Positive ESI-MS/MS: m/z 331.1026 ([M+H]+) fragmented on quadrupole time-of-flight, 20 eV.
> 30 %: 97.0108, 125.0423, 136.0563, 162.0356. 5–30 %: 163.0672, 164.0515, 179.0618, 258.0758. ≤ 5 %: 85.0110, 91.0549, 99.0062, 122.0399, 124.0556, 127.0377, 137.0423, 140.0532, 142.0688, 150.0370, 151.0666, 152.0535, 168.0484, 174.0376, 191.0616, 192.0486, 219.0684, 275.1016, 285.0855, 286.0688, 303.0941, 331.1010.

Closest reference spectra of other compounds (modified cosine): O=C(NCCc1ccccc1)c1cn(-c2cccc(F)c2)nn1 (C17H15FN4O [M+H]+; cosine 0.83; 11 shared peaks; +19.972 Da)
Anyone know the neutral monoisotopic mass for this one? 330.0951
Formulas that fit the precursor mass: C16H15FN4OS (+0.8 ppm), C11H19FO10 (-2.7 ppm), C20H20Cl2 (+3.4 ppm), C12H24Cl2N2O2S (+5.4 ppm), C16H10N8O (-7.4 ppm); 73 CHNOPSFCl formulas within 10 ppm
Write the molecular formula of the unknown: C16H15FN4OS
Peak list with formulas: 168.0484 C8H10NOS+, 125.0423 C7H9S+, 97.0108 C5H5S+
Double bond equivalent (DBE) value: 11
Which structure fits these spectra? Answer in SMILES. N(CC(C)c1ccsc1)C(=O)c1cn(-c2ccc(F)cc2)nn1
